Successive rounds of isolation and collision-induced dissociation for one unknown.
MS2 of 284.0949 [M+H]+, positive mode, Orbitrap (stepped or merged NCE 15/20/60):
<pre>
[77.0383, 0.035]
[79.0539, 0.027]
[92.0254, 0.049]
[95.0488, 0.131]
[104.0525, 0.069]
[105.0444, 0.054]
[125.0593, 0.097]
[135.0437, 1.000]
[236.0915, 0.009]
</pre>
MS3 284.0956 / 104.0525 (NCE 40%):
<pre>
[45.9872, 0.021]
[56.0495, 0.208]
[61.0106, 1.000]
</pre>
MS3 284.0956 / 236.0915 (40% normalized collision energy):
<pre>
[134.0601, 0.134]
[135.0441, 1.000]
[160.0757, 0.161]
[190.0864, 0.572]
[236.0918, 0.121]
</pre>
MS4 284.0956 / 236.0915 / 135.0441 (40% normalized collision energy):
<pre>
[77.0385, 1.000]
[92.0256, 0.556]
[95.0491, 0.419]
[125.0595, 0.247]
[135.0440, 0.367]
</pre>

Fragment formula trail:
C13H18NO4S+, minus C9H8O4 gives C4H10NS+
C13H18NO4S+, minus CH4S gives C12H14NO4+, minus C4H7NO2 gives C8H7O2+
formula	C13H17NO4S
name	2-[(4-methoxyphenyl)formamido]-4-(methylsulfanyl)butanoic acid
smiles	COc1ccc(C(=O)NC(CCSC)C(=O)O)cc1
